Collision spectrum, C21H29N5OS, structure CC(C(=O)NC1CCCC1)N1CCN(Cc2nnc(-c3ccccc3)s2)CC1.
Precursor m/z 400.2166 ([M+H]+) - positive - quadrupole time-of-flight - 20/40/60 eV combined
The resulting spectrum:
Peak: 238.192 / 100 "C13H24N3O+"; Peak: 400.217 / 67 "C21H30N5OS+"; Peak: 98.085 / 41 "C5H10N2+"; Peak: 125.108 / 25 "C7H13N2+"; Peak: 287.133 / 12 "C15H19N4S+"; Peak: 113.108 / 5 "C6H13N2+"; Peak: 97.077 / 4 "C5H9N2+"; Peak: 127.124 / 4 "C7H15N2+"; Peak: 83.062 / 3 "C4H7N2+"; Peak: 82.066 / 3 "C5H8N+"; Peak: 164.108 / 3 "C10H14NO+"; Peak: 96.045 / 2 "C5H6NO+"
